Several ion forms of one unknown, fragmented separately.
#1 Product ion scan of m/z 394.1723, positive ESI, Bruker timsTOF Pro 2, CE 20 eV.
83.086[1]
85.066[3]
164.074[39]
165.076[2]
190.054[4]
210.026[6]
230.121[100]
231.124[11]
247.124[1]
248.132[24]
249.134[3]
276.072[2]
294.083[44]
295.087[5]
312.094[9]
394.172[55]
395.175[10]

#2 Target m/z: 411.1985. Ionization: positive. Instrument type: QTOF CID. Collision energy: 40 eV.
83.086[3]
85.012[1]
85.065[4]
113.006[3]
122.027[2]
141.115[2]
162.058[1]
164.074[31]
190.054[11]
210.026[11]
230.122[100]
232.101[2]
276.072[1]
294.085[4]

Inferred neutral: 393.1650 from 394.1723 as [M+H]+, 393.1647 from 411.1985 as [M+NH4]+
1. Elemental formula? C17H31NO5S2
2. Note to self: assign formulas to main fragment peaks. from the [M+H]+ precursor, 312.094 C11H22NO5S2+; 294.083 C11H20NO4S2+; 248.132 C11H22NO3S+; 230.121 C11H20NO2S+; 164.074 C6H14NO2S+
3. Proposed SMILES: CC(C)C(C(=O)N1CCC(C)S(=O)(=O)CC1)S(=O)(=O)C1CCCCC1
